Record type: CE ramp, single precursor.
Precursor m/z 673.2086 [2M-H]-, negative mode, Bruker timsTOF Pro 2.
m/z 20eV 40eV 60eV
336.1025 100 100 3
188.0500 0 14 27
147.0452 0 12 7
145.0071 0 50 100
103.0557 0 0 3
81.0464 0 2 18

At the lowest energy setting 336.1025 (C15H18N3O4S-) is the base peak; at the highest, 145.0071 (C4H5N2O2S-) is.
- Peak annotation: 336.1025 C15H18N3O4S-, 188.0500 C6H10N3O2S-, 147.0452 C9H7O2-, 145.0071 C4H5N2O2S-, 81.0464 C4H5N2-
- Candidate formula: C15H19N3O4S
- Structure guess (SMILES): CCN(C(Cc1ccccc1)C(=O)O)S(=O)(=O)c1cnn(C)c1
